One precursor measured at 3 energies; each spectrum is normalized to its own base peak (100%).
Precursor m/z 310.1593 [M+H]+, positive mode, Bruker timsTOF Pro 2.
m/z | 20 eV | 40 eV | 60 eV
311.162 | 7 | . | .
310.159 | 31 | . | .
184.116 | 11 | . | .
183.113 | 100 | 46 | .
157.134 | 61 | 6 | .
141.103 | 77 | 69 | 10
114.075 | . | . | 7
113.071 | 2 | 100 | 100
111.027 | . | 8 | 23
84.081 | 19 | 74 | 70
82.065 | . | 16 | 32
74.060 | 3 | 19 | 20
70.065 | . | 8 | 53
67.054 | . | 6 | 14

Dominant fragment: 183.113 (C9H15N2O2+) at low energy, 113.071 (C5H9N2O+) at high energy.
1. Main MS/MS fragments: 183.113 C9H15N2O2+; 157.134 C8H17N2O+; 141.103 C7H13N2O+; 113.071 C5H9N2O+; 111.027 C6H7S+; 84.081 C5H10N+; 82.065 C5H8N+; 74.060 C3H8NO+
2. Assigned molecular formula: C15H23N3O2S
3. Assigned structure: CC(=O)N(C)C1CCN(C(=O)NCCc2ccsc2)CC1
